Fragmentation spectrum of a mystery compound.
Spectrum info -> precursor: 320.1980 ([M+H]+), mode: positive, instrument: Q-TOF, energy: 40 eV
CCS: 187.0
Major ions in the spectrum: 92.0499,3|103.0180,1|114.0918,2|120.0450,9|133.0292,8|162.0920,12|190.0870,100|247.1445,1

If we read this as [M+H]+, the neutral should be 320.1980 - 1.0073 = 319.1907 Da.
With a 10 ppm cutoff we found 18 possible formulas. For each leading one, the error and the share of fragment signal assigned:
C17H25N3O3 +3.5 ppm, 99%
C12H26ClN7O +6.2 ppm, 9%
C10H22FN9O2 +8.4 ppm, 78%
C22H25NO -9.1 ppm, 20%
C14H27ClFN5 -10.0 ppm, 7%
Fragment-based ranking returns C17H25N3O3; error = +3.5 ppm, RDBE = 7.
Consistent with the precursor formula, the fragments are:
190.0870 C11H12NO2+, loss of C6H14N2O
162.0920 C10H12NO+, loss of C7H14N2O2
133.0292 C8H5O2+, loss of C9H21N3O
120.0450 C7H6NO+, loss of C10H20N2O2
92.0499 C6H6N+, loss of C11H20N2O3
Correct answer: CCCNC(=O)c1cccc(C(=O)N2CCCOC(CN)C2)c1 with formula C17H25N3O3
